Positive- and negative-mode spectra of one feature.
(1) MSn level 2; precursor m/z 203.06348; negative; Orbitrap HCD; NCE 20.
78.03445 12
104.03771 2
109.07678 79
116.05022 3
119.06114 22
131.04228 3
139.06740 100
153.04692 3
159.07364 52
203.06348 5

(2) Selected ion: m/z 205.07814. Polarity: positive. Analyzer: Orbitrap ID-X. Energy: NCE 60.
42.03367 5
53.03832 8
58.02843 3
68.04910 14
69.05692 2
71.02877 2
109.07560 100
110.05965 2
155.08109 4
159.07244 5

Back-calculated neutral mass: 204.0708 from 203.06348 as [M-H]-; 204.0709 from 205.07814 as [M+H]+.
Assigned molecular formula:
C8H10F2N2O2
Exercise: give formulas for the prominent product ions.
from the [M-H]- precursor, 159.07364 C7H9F2N2-, 139.06740 C7H8FN2-, 119.06114 C7H7N2-, 109.07678 C6H9N2-, 78.03445 C5H4N-
Structure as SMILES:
Cc1nn(C(F)F)c(C)c1CC(=O)O
